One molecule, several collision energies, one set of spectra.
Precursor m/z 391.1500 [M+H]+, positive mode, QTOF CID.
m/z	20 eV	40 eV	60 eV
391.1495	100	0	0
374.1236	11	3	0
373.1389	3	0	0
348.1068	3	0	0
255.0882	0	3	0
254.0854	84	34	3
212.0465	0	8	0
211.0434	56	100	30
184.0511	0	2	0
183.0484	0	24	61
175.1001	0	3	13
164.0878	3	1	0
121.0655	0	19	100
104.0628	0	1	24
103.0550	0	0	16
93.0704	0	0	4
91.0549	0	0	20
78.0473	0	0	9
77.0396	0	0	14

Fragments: 374.1236 C20H21FNO3S+; 254.0854 C12H16NO3S+; 211.0434 C10H11O3S+
Formula: C20H23FN2O3S
Smiles: Cc1cc(S(C)(=O)=O)cc(C(=O)N2CCNCC2c2cccc(F)c2)c1C
